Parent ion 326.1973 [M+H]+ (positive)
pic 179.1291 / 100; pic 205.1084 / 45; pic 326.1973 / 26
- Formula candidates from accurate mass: C18H31NS2 (+0.7 ppm), C18H23N5O (-0.7 ppm), C15H24FN5O2 (-4.2 ppm); 10 CHNOPSFCl formulas within 5 ppm
- Elemental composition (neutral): C18H23N5O
- Give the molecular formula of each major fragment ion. 205.1084 C10H13N4O+, 179.1291 C9H15N4+
- What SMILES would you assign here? Cc1ccc(NC(=O)NCc2nccc(N3CCCC3)n2)c(C)c1
- MS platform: Orbitrap ID-X
- Which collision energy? NCE 20%
